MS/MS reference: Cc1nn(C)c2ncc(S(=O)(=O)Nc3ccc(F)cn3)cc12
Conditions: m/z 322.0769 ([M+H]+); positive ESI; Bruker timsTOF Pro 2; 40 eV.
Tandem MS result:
85.033/83,105.046/52,112.044/242
119.061/107,134.072/129,146.072/1000
148.087/96 C8H10N3+,162.067/123,174.078/128
215.074/88,241.077/214,256.100/351
